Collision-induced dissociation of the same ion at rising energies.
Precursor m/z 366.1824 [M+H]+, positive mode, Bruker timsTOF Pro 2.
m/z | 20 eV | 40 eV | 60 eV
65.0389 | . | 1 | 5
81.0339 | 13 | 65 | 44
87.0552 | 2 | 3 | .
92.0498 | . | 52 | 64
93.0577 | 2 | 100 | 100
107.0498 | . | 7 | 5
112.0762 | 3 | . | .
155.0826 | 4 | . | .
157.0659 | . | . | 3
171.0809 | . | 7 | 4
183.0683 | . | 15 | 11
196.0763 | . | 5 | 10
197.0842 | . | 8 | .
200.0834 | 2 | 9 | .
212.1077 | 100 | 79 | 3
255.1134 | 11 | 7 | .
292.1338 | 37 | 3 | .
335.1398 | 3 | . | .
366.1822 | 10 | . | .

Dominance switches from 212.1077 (C14H14NO+) to 93.0577 (C6H7N+) across the collision energy range.
FORMULA: C21H23N3O3
SMILES: CC(NC(=O)N(C)Cc1ccco1)c1cccc(OCc2ccccn2)c1
NAME: 3-[(furan-2-yl)methyl]-3-methyl-1-(1-{3-[(pyridin-2-yl)methoxy]phenyl}ethyl)urea
